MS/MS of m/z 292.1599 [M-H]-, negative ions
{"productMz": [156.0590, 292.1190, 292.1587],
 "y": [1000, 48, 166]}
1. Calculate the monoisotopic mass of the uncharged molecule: 293.1674
2. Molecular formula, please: C14H23N5S
3. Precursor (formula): C14H22N5S-
4. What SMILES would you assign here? CCCc1nsc(N(C)Cc2cc(C(C)(C)C)n[nH]2)n1
5. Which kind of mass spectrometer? Orbitrap ID-X
6. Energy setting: NCE 15%
